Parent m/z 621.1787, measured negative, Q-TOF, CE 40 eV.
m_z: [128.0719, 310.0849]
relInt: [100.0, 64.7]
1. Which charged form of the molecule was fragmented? [2M-H]-
2. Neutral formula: C15H18ClNO4
3. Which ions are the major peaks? 310.0849 C15H17ClNO4-; 128.0719 C6H10NO2-
4. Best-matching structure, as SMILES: COc1ccc(Cl)cc1CC(=O)N1CCCCC1C(=O)O
